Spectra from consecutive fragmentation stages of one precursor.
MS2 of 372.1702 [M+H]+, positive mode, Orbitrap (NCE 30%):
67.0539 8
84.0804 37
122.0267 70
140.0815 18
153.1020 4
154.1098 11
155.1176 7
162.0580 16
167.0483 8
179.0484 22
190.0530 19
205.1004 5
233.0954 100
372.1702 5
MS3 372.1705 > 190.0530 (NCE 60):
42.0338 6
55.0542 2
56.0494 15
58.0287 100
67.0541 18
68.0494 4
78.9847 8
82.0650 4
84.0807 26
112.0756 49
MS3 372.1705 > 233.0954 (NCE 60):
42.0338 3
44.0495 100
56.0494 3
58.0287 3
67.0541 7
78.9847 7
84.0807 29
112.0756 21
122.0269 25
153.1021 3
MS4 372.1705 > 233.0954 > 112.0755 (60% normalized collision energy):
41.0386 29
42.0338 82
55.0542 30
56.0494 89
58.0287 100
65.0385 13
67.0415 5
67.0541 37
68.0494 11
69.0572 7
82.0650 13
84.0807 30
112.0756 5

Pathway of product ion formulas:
C15H26N5O4S+ -(C8H14N4O)-> C7H12NO3S+
C15H26N5O4S+ -(C6H9N3O)-> C9H17N2O3S+ -(C3H7NO2S)-> C6H10NO+
{"formula": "C15H25N5O4S", "smiles": "c1(N(C)C)nccnc1OC1CCCN(C(=O)CN(C)S(C)(=O)=O)C1"}
